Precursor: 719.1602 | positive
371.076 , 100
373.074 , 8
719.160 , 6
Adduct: [2M+Na]+
Neutral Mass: 348.0856
Formula: C16H14F2N4OS
Instrument: Bruker timsTOF Pro 2
Collision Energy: 20 eV
Ccs: 241.7
